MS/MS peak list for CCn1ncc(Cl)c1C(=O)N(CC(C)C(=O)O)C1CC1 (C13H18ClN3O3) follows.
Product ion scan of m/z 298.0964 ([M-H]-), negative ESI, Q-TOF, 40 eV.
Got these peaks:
100.992	100
129.023	22
102.012	22
72.973	16
73.980	9
Ion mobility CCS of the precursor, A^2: 165.3
